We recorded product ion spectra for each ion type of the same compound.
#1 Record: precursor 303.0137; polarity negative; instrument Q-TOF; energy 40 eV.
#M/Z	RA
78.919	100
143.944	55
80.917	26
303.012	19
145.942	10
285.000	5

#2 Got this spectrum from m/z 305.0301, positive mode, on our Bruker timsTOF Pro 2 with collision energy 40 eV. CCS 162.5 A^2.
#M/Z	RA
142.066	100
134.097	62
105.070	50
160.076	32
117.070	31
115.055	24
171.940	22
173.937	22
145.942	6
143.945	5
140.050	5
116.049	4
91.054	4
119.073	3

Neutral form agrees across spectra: 304.0210 from 303.0137 as [M-H]-, 304.0228 from 305.0301 as [M+H]+.
What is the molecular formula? C14H13BrN2O. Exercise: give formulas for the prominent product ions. from the [M-H]- precursor, 285.000 C14H10BrN2-, 143.944 C4H3BrN-, 78.919 Br-. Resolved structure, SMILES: O=C(c1cc(Br)c[nH]1)N1CCc2ccccc2C1.
